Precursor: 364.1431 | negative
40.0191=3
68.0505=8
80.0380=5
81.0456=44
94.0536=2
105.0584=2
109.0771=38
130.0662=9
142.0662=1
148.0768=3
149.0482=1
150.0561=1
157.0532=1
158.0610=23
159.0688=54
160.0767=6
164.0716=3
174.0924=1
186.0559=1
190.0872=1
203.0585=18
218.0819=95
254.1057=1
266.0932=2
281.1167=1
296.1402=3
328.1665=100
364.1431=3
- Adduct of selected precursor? [M+Cl]-
- Best-fit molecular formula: C18H23N3O3
- Identify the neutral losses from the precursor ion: ClH (hydrogen chloride) to 328.1665
- Which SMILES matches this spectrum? CCn1cc(C2C(C(=O)OC)=C(C)NC3=C2C(=O)CCC3)c(C)n1
- MS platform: Orbitrap ID-X, MSn scans merged into one pseudo-MS2
- CE: NCE 15/20/40/60 merged
